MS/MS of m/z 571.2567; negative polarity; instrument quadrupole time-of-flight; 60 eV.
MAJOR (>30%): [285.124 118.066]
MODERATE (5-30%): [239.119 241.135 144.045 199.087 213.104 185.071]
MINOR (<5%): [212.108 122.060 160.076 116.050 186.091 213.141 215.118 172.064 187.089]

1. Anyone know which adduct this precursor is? [2M-H]-
2. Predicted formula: C16H18N2O3
3. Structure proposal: O=C(O)C1C2CCN(C(=O)c3cccnc3C3CC3)CC21
